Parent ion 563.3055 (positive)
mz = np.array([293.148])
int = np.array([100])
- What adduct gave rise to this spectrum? [2M+Na]+
- What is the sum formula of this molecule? C13H22N2O4
- Give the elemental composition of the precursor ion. C26H44N4NaO8+
- MS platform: Bruker timsTOF Pro 2
- CE: 40 eV
- CCS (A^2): 230.0
